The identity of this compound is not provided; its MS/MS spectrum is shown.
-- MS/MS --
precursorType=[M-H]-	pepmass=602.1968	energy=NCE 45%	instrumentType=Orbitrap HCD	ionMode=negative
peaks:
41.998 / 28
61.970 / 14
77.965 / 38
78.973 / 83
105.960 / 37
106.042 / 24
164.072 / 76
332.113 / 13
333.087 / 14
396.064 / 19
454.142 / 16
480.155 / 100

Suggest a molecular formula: C32H33N3O7S. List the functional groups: amide, lactam, methoxy, sulfonamide, benzene ring, pyridine. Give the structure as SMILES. CCOc1c2c(c(OCC)c3ncccc13)CN(c1ccc(CS(=O)(=O)NC(=O)Cc3ccccc3OC)cc1C)C2=O.
